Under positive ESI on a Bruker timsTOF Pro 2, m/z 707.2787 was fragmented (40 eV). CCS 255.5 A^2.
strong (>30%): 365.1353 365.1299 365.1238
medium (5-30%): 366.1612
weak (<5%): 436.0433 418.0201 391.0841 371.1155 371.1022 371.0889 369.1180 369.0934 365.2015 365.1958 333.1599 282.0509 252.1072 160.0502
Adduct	[2M+Na]+
Formula	C16H18N6O3
Smiles	Cc1ccn2ncc(C(=O)N3CC(C)OC(c4nc(C)no4)C3)c2n1
